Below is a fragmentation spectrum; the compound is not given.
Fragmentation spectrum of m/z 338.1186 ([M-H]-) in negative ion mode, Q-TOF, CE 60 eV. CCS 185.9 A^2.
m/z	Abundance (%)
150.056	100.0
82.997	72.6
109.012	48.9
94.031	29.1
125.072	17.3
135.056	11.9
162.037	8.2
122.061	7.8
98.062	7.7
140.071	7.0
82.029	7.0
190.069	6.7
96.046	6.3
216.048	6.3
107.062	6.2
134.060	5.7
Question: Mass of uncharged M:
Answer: 339.1253
Question: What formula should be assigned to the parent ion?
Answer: C15H20N3O4S-
Question: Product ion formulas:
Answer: 150.056 C8H8NO2-; 125.072 C6H9N2O-; 109.012 C6H5S-; 94.031 C5H4NO-; 82.997 C4H3S-
Question: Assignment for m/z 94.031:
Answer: C5H4NO-
Question: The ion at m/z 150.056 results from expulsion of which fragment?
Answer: C7H12N2O2S
Question: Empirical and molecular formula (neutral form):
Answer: C15H21N3O4S
Question: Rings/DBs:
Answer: 7
Question: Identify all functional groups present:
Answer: amide; alcohol; piperidine; thiophene
Question: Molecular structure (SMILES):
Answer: CC(=O)NC(CC(=O)N1CCCC(O)(C(N)=O)C1)c1cccs1
